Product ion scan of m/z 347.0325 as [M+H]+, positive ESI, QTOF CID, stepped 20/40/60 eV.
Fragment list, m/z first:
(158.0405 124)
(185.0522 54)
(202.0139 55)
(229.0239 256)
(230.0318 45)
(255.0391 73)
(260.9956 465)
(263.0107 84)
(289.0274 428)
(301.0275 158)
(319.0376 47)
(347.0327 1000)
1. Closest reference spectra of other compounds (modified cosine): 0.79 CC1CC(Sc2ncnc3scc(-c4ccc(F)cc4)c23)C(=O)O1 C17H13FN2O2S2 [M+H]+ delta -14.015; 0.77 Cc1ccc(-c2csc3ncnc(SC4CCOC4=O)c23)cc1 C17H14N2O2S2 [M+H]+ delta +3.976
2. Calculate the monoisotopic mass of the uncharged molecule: 346.0246
3. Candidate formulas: C12H14ClF3O4S (-0.3 ppm), C16H11FN2O2S2 (+1.8 ppm), C9H9ClFN8O2P (-1.9 ppm); 139 CHNOPSFCl formulas within 10 ppm
4. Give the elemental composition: C16H11FN2O2S2
5. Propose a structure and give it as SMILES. O=C1OCCC1Sc1ncnc2scc(-c3ccc(F)cc3)c12
6. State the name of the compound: 3-{[5-(4-fluorophenyl)thieno[2,3-d]pyrimidin-4-yl]sulfanyl}oxolan-2-one
